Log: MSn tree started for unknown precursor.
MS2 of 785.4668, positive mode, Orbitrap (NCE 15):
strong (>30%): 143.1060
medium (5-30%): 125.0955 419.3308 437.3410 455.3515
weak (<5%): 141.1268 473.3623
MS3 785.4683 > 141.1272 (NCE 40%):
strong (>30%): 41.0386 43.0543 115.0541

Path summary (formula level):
C41H69O14+ -(C32H52O13)-> C9H17O+
adduct: [M+H]+
formula: C41H68O14
class: Lipids and lipid-like molecules > Steroids and steroid derivatives > Steroidal glycosides
smiles: CC1(C)C(OC2OCC(O)C(O)C2O)CCC23CC24CCC2(C)C(C5(C)CCC(C(C)(C)O)O5)C(O)CC2(C)C4CC(OC2OC(CO)C(O)C(O)C2O)C13
name: Astragaloside IV
main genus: Astragalus
